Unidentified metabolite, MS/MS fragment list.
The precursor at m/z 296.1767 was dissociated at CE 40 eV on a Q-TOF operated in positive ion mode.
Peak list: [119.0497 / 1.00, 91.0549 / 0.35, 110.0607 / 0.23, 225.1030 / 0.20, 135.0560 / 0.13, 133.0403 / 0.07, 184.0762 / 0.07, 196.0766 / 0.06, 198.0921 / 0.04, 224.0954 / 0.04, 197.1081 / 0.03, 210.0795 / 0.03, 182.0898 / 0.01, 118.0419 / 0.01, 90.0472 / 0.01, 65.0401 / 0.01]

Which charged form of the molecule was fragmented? [M+H]+
Give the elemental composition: C18H21N3O
Propose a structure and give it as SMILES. Cc1cc(NC(=O)c2cccc(CN3CCCC3)c2)ccn1
Annotated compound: N-(2-methylpyridin-4-yl)-3-[(pyrrolidin-1-yl)methyl]benzamide
